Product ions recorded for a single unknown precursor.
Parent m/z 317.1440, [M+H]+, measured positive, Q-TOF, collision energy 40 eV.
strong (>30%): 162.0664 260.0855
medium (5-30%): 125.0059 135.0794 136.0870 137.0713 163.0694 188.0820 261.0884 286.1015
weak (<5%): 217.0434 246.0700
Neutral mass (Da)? 316.1358
What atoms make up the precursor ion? C16H21N4OS+
Major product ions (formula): 260.0855 C13H14N3OS+, 188.0820 C10H10N3O+, 162.0664 C8H8N3O+, 136.0870 C7H10N3+, 125.0059 C6H5OS+
Composition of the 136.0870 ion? C7H10N3+
Which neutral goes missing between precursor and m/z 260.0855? C3H7N
Formula: C16H20N4OS
Total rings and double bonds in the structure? 9
Detected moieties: amide; tertiary amine; aniline nitrogen; pyridine; piperazine; thiophene
What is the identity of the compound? 4-methyl-N-[6-(4-methylpiperazin-1-yl)pyridin-3-yl]thiophene-2-carboxamide
Structure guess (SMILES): Cc1csc(C(=O)Nc2ccc(N3CCN(C)CC3)nc2)c1
